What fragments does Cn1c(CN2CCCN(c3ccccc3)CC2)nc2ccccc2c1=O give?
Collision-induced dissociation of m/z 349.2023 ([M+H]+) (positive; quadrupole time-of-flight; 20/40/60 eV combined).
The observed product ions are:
+++ (above 30% of base peak)	349.203 [C21H25N4O+]; 189.139 [C12H17N2+]
++ (5-30%)	158.097 [C11H12N+]; 146.097 [C10H12N+]; 144.081 [C10H10N+]; 132.081 [C9H10N+]; 104.050 [C7H6N+]; 77.039 [C6H5+]
+ (below 5%)	174.115 [C11H14N2+]; 134.097 [C9H12N+]; 120.081 [C8H10N+]; 118.065 [C8H8N+]; 117.058 [C8H7N+]; 106.066 [C7H8N+]; 96.081 [C6H10N+]; 84.081 [C5H10N+]
